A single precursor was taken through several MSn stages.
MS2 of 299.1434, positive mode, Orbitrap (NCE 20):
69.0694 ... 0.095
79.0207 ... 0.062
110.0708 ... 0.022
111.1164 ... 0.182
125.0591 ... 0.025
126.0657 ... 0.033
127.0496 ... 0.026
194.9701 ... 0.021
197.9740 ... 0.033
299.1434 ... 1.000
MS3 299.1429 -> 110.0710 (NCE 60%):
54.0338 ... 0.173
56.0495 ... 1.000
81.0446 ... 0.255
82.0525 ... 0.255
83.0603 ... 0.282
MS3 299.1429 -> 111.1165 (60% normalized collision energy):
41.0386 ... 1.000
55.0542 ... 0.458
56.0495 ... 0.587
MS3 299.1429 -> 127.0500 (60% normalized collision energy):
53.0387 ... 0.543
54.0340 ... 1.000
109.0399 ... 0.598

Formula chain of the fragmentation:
C14H23N2O3S+ -(C6H8N2O3S)-> C8H15+
Adduct	[M+H]+
Formula	C14H22N2O3S
Smiles	CC1CC(C)CC(c2nc(C3(S(C)(=O)=O)CC3)no2)C1
Name	5-(3,5-dimethylcyclohexyl)-3-(1-methanesulfonylcyclopropyl)-1,2,4-oxadiazole
